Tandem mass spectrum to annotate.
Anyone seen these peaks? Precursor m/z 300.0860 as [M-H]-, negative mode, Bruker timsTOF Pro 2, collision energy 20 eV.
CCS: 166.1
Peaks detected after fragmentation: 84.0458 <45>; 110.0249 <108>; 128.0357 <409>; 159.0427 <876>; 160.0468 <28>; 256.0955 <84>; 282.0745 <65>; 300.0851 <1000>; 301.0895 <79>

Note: [M-H]- assumed; M = 300.0860 + 1.0073 = 301.0933 Da.
Formula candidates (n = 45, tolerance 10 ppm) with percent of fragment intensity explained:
C9H12FN7O4 -0.7 ppm, 95%
C14H14F3NO3 +2.3 ppm, 94%
C10H16N5O4P -2.4 ppm, 95%
C12H11N7O3 +3.1 ppm, 95%
Coverage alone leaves C14H14F3NO3 and C12H11N7O3 tied. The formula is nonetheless C14H14F3NO3 (+2.3 ppm, RDBE 7).
My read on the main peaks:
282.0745 C14H11F3NO2-, loss of water (H2O)
256.0955 C13H13F3NO-, loss of carbon dioxide (CO2)
159.0427 C8H6F3-, loss of C6H7NO3
128.0357 C5H6NO3-, loss of C9H7F3
110.0249 C5H4NO2-, loss of C9H9F3O
84.0458 C4H6NO-, loss of C10H7F3O2
Assign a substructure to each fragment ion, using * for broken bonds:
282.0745 *C(=O)C1CC1C(=O)NCCc1ccc(C(F)(F)F)cc1
256.0955 *C1CC1C(=O)NCCc1ccc(C(F)(F)F)cc1
159.0427 *Cc1ccc(C(F)(F)F)cc1
128.0357 *NC(=O)C1CC1C(=O)O
Compound: O=C(O)C1CC1C(=O)NCCc1ccc(C(F)(F)F)cc1; Formula: C14H14F3NO3
